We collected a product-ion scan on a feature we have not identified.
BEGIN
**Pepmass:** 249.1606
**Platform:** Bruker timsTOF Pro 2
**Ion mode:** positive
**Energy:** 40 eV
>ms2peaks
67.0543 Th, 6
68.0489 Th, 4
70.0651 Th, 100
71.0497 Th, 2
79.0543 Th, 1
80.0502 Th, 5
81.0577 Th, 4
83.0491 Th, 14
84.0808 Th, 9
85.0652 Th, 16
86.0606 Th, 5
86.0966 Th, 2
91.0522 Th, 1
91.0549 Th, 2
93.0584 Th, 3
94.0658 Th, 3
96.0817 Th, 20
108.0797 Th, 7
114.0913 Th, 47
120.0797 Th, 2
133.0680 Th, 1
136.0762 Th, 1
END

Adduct [M+H]+ -> M = 249.1606 - 1.0073 = 248.1533 Da
Note: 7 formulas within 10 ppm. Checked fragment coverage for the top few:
C7H20N8S +0.6 ppm, 64%
C11H21FN2O3 -1.2 ppm, 95%
C14H20N2O2 +3.4 ppm, 100%
C9H21ClN6 +6.9 ppm, 57%
C7H17FN8O +9.6 ppm, 99%
Highest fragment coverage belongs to C14H20N2O2, which deviates by +3.4 ppm and has RDBE 6.
Annotated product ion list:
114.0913 C6H12NO+, loss of C8H9NO
108.0797 C7H10N+, loss of C7H11NO2
96.0817 C6H10N+, loss of C8H11NO2
85.0652 C5H9O+, loss of C9H12N2O
84.0808 C5H10N+, loss of C9H11NO2
83.0491 C5H7O+, loss of C9H14N2O
70.0651 C4H8N+, loss of C10H13NO2
Output: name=N-(2-methylphenyl)-2-{[(oxolan-2-yl)methyl]amino}acetamide; formula=C14H20N2O2; smiles=Cc1ccccc1NC(=O)CNCC1CCCO1
